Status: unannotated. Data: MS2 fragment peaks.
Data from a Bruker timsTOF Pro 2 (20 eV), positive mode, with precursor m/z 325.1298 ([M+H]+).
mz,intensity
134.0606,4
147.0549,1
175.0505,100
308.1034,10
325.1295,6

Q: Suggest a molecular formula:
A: C17H16N4O3
Q: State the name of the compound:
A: N-[(4-carbamoylphenyl)methyl]-3-(furan-3-yl)-1-methyl-1H-pyrazole-4-carboxamide
Q: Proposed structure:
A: Cn1cc(C(=O)NCc2ccc(C(N)=O)cc2)c(-c2ccoc2)n1
